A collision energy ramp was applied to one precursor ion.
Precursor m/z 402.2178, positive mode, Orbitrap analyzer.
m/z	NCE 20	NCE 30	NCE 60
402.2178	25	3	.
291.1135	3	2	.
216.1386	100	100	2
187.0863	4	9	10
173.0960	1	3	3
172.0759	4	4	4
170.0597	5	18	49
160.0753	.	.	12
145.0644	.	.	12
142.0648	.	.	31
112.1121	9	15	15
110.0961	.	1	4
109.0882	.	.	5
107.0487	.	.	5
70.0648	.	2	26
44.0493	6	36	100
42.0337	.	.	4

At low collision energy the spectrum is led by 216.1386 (C14H18NO+); at high energy, 44.0493 (C2H6N+) takes over.
1. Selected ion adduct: [M+H]+
2. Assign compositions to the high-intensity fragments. 216.1386 C14H18NO+, 187.0863 C11H11N2O+, 170.0597 C11H8NO+, 160.0753 C10H10NO+, 145.0644 C10H9O+, 142.0648 C10H8N+, 112.1121 C7H14N+, 70.0648 C4H8N+
3. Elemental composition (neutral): C25H27N3O2
4. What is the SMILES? Cc1nc2ccccc2cc1C(=O)NC1CC2(CCN(C)CC2)Oc2ccccc21
